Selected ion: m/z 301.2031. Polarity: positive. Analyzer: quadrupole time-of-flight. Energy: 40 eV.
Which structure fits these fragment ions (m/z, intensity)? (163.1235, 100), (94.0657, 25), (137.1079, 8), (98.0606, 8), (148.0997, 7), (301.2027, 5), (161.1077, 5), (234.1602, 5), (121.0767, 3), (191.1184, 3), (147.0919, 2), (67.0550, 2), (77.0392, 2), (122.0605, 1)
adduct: [M+H]+
neutral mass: 300.1950
precursor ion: C17H25N4O+
formula: C17H24N4O
smiles: c1ccn(CCNC(=O)C2CCc3nc(C(C)C)[nH]c3C2)c1
